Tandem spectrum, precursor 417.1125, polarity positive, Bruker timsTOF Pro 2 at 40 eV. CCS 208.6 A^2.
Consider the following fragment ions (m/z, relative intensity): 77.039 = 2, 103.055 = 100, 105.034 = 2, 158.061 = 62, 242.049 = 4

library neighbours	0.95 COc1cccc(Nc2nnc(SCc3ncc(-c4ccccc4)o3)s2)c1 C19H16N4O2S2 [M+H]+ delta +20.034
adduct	[M+H]+
neutral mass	416.1042
candidate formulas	C20H17F5O4 (+1.3 ppm), C20H20N2O6S (+2.4 ppm), C12H16F4N6O6 (-3.7 ppm), C13H17FN8O5S (+6.1 ppm); 244 CHNOPSFCl formulas within 10 ppm
formula	C20H20N2O6S
precursor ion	C20H21N2O6S+
fragments	242.049 C10H12NO4S+, 158.061 C10H8NO+
diagnostic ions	105.034 = benzoyl; 77.039 = phenyl
rdbe	12
groups	ester; methoxy; sulfonamide; benzene ring
smiles	c1nc(COC(=O)c2ccc(OC)c(S(=O)(=O)N(C)C)c2)oc1-c1ccccc1
